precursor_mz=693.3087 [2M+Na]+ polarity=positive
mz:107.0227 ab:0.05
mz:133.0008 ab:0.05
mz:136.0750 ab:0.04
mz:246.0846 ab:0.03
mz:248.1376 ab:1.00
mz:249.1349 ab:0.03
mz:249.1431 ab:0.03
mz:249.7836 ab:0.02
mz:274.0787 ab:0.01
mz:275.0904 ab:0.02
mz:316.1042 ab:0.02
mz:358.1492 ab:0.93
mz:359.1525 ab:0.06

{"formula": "C15H21N5O4", "smiles": "CC(C)c1noc(C(NC(=O)Nc2ccon2)C2CCOCC2)n1", "name": "1-[(oxan-4-yl)[3-(propan-2-yl)-1,2,4-oxadiazol-5-yl]methyl]-3-(1,2-oxazol-3-yl)urea", "instrument": "Bruker timsTOF Pro 2", "collision_energy": "60 eV", "ccs": "263.6"}
